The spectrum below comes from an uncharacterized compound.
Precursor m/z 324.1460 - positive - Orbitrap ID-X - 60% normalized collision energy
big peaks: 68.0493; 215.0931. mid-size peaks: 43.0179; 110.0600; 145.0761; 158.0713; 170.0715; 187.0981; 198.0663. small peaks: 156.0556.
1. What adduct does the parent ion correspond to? [M+H]+
2. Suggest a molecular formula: C17H17N5O2
3. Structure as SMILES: Cc1noc(C)c1CN1CC(O)=C(c2nc3ccccc3[nH]2)C1=N
